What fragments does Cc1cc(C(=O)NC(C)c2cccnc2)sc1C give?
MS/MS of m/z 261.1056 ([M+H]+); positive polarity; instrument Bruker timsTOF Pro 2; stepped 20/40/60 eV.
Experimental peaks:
LARGE: 139.0219 [C7H7OS+] 261.1063 [C14H17N2OS+]
MEDIUM: 106.0657 [C7H8N+] 243.0959 [C14H15N2S+]
SMALL: 77.0392 [C6H5+] 80.0500 [C5H6N+] 107.0638 111.0268 [C6H7S+] 121.0765 [C7H9N2+] 156.0483 [C7H10NOS+] 228.0722 [C13H12N2S+]
